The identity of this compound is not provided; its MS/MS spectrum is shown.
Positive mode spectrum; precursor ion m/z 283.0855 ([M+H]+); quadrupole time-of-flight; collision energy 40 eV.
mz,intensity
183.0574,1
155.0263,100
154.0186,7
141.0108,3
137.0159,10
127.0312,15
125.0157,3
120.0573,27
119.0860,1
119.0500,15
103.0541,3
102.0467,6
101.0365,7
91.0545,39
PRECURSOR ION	C13H16ClN2O3+
FORMULA	C13H15ClN2O3
GROUPS	imide, urea, benzene ring, aryl chloride
SMILES	N1CC(=O)N(CCc2cc(Cl)ccc2OCC)C1=O
